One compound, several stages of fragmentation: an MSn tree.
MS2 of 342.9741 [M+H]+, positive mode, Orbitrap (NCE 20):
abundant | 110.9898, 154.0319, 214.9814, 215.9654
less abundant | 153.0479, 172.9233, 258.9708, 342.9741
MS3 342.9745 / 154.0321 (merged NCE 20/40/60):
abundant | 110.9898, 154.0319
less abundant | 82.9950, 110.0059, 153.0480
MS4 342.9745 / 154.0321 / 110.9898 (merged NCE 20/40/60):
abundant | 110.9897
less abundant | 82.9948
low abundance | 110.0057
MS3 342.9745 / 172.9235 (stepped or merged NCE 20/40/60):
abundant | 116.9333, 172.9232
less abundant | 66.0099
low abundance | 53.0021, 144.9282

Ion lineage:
C12H12BrN2O3S+, minus C5H4BrNO2 gives C7H8NOS+, minus C2H5N gives C5H3OS+
C12H12BrN2O3S+, minus C7H10N2OS gives C5H2BrO2+
Formula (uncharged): C12H11BrN2O3S. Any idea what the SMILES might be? O=C(NCCNC(=O)c1cccs1)c1ccc(Br)o1.
